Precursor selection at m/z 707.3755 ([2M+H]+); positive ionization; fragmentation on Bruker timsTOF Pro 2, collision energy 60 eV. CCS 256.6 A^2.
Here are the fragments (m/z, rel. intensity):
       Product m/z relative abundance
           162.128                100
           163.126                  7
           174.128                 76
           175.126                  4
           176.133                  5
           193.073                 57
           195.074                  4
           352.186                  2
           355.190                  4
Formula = C19H23N5O2
Fragments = 193.073 C8H9N4O2+; 174.128 C12H16N+; 162.128 C11H16N+
Groups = tertiary amine, benzene ring, imidazole, pyrimidine
Smiles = Cn1c(=O)c2nc(CN3CCCc4ccccc4CC3)[nH]c2n(C)c1=O
Name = 8-[(1,2,3,4,5,6-hexahydro-3-benzazocin-3-yl)methyl]-1,3-dimethyl-2,3,6,9-tetrahydro-1H-purine-2,6-dione
